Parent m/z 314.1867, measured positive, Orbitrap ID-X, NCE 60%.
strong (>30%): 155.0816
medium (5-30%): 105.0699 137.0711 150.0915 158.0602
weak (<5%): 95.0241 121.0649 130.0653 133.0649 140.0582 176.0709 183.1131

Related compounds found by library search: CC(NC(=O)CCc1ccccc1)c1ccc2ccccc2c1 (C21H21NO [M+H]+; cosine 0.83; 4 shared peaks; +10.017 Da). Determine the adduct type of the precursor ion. [M+H]+. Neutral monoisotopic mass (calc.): 313.1790. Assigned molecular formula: C18H23N3O2. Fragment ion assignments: 150.0915 C9H12NO+; 137.0711 C7H9N2O+; 105.0699 C8H9+. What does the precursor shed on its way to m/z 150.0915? C9H12N2O. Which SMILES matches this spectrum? CCn1nc(C(C)C)cc1C(=O)N1CCc2ccc(O)cc2C1.
